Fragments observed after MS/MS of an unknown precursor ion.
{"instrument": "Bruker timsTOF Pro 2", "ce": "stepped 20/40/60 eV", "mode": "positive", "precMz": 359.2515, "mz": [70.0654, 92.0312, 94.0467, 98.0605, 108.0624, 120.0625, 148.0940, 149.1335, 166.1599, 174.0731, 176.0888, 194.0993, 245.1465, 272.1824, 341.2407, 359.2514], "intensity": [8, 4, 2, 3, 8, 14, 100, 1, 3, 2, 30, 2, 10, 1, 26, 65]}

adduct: [M+H]+
formula: C19H32F2N2O2
smiles: C1CCC(C2CCCN2C(=O)C2CCCN(CC(F)F)C2)C(C)(O)C1
name: 2-{1-[1-(2,2-difluoroethyl)piperidine-3-carbonyl]pyrrolidin-2-yl}-1-methylcyclohexan-1-ol
